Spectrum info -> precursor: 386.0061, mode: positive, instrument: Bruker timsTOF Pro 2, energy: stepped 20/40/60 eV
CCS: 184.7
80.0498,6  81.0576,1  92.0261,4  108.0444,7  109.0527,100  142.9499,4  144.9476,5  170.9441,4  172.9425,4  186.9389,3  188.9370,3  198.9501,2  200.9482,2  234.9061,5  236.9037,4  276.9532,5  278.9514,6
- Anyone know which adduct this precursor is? [M+H]+
- Give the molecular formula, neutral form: C15H16BrNO4S
- Give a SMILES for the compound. CCCOc1cc(S(=O)(=O)Nc2ccccc2O)ccc1Br
